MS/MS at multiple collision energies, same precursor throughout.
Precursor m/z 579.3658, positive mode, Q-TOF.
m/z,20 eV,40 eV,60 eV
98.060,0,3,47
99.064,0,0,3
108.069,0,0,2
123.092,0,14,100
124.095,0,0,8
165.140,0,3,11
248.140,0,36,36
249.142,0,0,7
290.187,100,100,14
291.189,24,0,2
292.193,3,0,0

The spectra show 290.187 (C16H24N3O2+) as the strongest signal at low energy, with 123.092 (C7H11N2+) taking its place at high energy.
adduct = [2M+H]+
formula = C16H23N3O2
smiles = CC(C)N(C)c1cccc(NC(=O)C2CCCC(=O)N2)c1
